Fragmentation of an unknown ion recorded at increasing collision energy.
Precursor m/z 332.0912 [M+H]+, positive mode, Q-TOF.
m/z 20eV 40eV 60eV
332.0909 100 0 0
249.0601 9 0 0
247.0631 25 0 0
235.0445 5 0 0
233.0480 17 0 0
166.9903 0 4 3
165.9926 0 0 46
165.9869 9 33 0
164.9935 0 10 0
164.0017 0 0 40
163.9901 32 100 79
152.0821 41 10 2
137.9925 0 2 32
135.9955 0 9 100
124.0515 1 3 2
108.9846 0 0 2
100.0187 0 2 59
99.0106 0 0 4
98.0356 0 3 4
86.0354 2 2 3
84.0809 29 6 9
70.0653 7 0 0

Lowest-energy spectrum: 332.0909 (C15H15ClN5O2+) on top. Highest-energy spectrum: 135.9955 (C7H3ClN+) on top.
Identify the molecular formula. C15H14ClN5O2. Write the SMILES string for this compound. c1cc(Cl)c(C(=O)N2CCCCC2c2nc(=O)[nH][nH]2)cc1C#N. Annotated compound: 4-chloro-3-[2-(5-oxo-2,5-dihydro-1H-1,2,4-triazol-3-yl)piperidine-1-carbonyl]benzonitrile.
